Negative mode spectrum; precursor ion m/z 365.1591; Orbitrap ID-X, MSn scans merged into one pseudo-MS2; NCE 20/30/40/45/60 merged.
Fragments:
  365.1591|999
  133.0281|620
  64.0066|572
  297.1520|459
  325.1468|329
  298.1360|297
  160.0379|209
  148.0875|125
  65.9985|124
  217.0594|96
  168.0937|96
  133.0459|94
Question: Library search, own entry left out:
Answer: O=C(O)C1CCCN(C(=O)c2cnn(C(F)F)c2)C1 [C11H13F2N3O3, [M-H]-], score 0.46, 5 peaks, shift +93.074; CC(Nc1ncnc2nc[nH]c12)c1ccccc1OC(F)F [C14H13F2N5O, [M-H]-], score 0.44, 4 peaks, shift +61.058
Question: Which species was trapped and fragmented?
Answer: [M-H]-
Question: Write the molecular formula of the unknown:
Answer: C18H21F3N4O
Question: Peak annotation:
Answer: 325.1468 C18H18FN4O-; 298.1360 C17H17FN3O-; 297.1520 C17H18FN4-; 168.0937 C8H11FN3-; 148.0875 C8H10N3-; 133.0459 C9H6F-; 65.9985 C3NO-; 64.0066 C3N2-
Question: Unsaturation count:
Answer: 9
Question: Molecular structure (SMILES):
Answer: CC(C)Cn1ncc(NC(=O)N2CCc3cc(F)ccc3C2)c1C(F)F
